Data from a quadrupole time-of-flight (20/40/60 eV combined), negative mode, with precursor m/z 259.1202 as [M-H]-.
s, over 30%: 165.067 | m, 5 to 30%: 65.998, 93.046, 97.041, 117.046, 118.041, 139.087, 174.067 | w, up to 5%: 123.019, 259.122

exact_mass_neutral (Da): 260.1273. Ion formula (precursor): C13H15N4O2-. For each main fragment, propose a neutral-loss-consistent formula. 174.067 C9H8N3O-; 117.046 C7H5N2-; 97.041 C4H5N2O-. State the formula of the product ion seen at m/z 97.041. C4H5N2O-. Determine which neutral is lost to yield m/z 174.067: C4H7NO. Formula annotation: C13H16N4O2. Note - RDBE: 8. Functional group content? amide; aniline nitrogen; pyridine; pyrimidine. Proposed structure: O=c1cc(NCC(=O)NC(C)C)nc2ccccn12. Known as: 2-({4-oxo-4H-pyrido[1,2-a]pyrimidin-2-yl}amino)-N-(propan-2-yl)acetamide.
